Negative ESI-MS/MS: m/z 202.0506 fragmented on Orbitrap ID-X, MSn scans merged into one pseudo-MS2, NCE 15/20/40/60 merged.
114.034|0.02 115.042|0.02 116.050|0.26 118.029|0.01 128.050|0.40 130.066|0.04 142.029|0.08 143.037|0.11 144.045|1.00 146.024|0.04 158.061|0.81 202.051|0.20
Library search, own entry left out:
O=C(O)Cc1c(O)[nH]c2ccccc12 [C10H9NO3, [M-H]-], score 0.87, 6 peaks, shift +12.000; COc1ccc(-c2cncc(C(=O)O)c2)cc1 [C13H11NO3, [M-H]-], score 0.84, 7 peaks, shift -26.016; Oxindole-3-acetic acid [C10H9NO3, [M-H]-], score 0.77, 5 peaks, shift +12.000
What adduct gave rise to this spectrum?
[M-H]-
So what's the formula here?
C11H9NO3
Annotated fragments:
158.061 C10H8NO-; 144.045 C9H6NO-; 143.037 C9H5NO-; 142.029 C9H4NO-; 130.066 C9H8N-; 128.050 C9H6N-; 116.050 C8H6N-
Detected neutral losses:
CO2 (carbon dioxide) to 158.061
Chemotaxonomic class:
Organoheterocyclic compounds > Quinolines and derivatives > Quinoline carboxylic acids
Which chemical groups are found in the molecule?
carboxylic acid; methoxy; benzene ring; pyridine
Report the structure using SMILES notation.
COc1ccc2nccc(C(=O)O)c2c1
Name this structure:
Quininic acid
What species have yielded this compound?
Abutilon theophrasti
